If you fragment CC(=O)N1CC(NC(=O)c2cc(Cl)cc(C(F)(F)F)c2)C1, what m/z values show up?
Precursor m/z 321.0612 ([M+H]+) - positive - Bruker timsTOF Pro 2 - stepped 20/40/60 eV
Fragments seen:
178.9878 ... 740
205.9987 ... 416
206.9839 ... 999
232.0143 ... 128
262.0251 ... 482
279.0516 ... 577
280.0379 ... 482
321.0623 ... 772
Collision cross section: 176.9
